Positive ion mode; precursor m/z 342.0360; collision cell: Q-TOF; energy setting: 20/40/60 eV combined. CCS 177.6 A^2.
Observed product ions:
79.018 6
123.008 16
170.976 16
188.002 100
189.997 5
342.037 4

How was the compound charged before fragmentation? [M+H]+
So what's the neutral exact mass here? 341.0282
Give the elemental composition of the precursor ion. C13H10F2N3O4S+
Q: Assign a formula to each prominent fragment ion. 79.018 C5H3O+
What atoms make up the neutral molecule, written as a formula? C13H9F2N3O4S
SMILES: Cc1oc(-c2nc(-c3ccc(F)c(F)c3)no2)cc1S(N)(=O)=O
